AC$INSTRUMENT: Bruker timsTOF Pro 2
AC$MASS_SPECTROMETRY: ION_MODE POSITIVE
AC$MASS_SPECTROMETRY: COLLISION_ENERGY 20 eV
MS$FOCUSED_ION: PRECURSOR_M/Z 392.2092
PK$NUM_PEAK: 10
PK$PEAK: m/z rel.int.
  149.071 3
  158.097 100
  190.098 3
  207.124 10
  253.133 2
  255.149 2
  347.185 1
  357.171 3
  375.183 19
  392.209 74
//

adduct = [M+H]+
neutral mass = 391.2008
precursor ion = C22H26N5O2+
fragments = 375.183 C22H23N4O2+, 207.124 C10H15N4O+, 190.098 C10H12N3O+, 158.097 C11H12N+, 149.071 C8H9N2O+
neutral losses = H3N (ammonia) to 375.183
formula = C22H25N5O2
rdbe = 13
groups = amide, benzene ring, pyridine, indole, piperazine
smiles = CC(C(=O)N1CCN(c2ncccc2C(N)=O)CC1)c1cn(C)c2ccccc12
